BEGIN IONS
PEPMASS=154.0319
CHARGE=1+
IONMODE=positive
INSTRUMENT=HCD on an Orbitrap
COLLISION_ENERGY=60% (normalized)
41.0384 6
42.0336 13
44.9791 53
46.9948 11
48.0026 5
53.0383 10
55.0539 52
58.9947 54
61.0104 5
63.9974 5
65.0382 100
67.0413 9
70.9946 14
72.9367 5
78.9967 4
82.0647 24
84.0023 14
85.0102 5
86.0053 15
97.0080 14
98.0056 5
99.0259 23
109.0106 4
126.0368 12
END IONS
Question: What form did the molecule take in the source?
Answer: [M+H-H2O]+
Question: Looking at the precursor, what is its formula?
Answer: C7H8NOS+
Question: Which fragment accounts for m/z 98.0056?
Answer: C4H4NS+
Question: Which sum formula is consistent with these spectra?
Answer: C7H9NO2S
Question: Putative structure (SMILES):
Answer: CC(C)c1scnc1C(=O)O
